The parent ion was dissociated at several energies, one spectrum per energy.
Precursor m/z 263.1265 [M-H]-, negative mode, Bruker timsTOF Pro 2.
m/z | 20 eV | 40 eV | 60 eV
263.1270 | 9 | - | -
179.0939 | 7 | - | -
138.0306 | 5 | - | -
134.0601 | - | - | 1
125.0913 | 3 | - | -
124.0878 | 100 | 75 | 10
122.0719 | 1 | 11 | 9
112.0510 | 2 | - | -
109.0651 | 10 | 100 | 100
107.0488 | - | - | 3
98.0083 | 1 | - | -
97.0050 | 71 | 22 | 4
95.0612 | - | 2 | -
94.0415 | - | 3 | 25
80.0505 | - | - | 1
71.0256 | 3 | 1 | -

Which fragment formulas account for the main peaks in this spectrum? 124.0878 C6H10N3-; 122.0719 C6H8N3-; 94.0415 C4H4N3-. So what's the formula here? C11H16N6O2. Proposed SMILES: CCc1cc(NC(=O)NCc2nc(C)no2)n(C)n1.
